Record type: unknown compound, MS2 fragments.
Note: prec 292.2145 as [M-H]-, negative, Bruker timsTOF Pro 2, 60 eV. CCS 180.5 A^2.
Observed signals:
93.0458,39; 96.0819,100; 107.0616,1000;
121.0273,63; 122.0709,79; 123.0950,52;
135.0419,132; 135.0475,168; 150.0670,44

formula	C15H27N5O
smiles	CCc1cc(NC(=O)N2CC(C)(C)NC(C)(C)C2)n(C)n1
name	N-(3-ethyl-1-methyl-1H-pyrazol-5-yl)-3,3,5,5-tetramethylpiperazine-1-carboxamide
